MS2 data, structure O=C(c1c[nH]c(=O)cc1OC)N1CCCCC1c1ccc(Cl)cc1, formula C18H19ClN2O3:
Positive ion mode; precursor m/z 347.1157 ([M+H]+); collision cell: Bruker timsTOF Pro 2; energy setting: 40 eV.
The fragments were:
154.0503	1.00 C7H8NO3+
194.0742	0.97 C11H13ClN+
152.0347	0.95 C7H6NO3+
347.1173	0.68 C18H20ClN2O3+
125.0182	0.57
151.0317	0.46 C9H8Cl+
136.0398	0.37 C7H6NO2+
129.0704	0.13 C10H9+
Ion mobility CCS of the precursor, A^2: 183.0
